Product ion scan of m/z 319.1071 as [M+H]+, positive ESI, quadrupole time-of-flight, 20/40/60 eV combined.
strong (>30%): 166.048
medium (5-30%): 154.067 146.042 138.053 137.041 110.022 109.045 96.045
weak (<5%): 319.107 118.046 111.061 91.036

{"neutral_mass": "318.0991", "formula": "C14H14F4N2O2", "rdbe": "7", "groups": "amide; lactam; benzene ring; trifluoromethyl; aryl fluoride", "smiles": "Cc1ccc(F)cc1C(=O)NC1CC(=O)N(CC(F)(F)F)C1"}
